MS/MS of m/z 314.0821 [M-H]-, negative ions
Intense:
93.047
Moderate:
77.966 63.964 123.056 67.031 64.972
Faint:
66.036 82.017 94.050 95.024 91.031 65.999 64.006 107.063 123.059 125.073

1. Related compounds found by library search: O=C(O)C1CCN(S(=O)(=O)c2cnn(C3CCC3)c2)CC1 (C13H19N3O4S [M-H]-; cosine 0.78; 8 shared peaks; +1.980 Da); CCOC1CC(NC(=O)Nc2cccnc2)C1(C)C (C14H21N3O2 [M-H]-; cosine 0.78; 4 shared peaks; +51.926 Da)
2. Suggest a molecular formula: C12H17N3O5S
3. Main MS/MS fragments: 123.056 C6H7N2O-; 93.047 C5H5N2-; 77.966 NO2S-; 67.031 C3H3N2-; 63.964 O2S-
4. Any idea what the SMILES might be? O=C(O)C1CCCN(S(=O)(=O)c2cnn3c2OCCC3)C1
5. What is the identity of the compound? 1-{5H,6H,7H-pyrazolo[3,2-b][1,3]oxazine-3-sulfonyl}piperidine-3-carboxylic acid
6. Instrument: Bruker timsTOF Pro 2
7. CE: 60 eV
8. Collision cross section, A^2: 162.5
